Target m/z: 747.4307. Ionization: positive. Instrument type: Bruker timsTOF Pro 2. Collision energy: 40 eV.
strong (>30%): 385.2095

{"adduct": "[2M+Na]+", "formula": "C20H30N2O4"}
